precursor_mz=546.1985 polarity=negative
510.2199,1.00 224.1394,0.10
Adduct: [M+Cl]-
Formula: C23H37N5O4S2
Fragments: 510.2199 C23H36N5O4S2-, 224.1394 C11H18N3O2-
Neutral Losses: ClH (hydrogen chloride) to 510.2199
Name: Litronesib
Smiles: CCNCCS(=O)(=O)NCC1(c2ccccc2)SC(NC(=O)C(C)(C)C)=NN1C(=O)C(C)(C)C
Instrument: Orbitrap ID-X
Collision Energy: NCE 20%
